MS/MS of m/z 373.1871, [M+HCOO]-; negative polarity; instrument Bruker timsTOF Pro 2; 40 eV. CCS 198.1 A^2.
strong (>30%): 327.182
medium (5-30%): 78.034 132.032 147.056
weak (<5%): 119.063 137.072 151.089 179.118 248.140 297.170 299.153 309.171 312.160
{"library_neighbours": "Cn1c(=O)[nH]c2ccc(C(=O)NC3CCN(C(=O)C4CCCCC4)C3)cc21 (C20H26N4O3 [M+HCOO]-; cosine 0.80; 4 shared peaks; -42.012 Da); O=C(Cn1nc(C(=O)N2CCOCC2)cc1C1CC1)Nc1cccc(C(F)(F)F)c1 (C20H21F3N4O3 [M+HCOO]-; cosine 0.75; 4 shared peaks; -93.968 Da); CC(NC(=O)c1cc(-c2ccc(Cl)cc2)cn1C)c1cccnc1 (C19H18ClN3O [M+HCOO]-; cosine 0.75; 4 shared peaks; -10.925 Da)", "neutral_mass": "328.1899", "formula": "C18H24N4O2", "name": "1-ethyl-3-(oxan-4-yl)-N-[1-(pyridin-3-yl)ethyl]-1H-pyrazole-4-carboxamide", "smiles": "c1(C2CCOCC2)nn(CC)cc1C(=O)NC(C)c1cccnc1"}
